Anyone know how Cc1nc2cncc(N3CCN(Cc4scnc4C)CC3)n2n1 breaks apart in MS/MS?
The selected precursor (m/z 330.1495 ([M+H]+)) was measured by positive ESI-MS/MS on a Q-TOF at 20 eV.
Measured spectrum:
m/z 112.022(91), 217.120(10), 219.136(35), 231.136(2), 330.150(100).
